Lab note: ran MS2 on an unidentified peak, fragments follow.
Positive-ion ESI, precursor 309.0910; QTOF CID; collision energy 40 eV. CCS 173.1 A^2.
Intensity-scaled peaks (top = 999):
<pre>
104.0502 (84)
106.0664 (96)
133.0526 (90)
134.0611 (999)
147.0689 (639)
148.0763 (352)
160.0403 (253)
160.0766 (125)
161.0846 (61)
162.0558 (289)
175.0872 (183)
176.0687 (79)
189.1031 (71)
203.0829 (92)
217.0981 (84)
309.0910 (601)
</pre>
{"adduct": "[M+H]+", "precursor_ion": "C14H17N2O4S+", "fragments": "162.0558 C9H8NO2+, 160.0403 C9H6NO2+, 134.0611 C8H8NO+", "formula": "C14H16N2O4S", "rdbe": "8", "name": "3-methyl-4-{5-methylfuro[3,2-b]pyridine-2-carbonyl}-1lambda6-thiomorpholine-1,1-dione", "smiles": "Cc1ccc2oc(C(=O)N3CCS(=O)(=O)CC3C)cc2n1"}
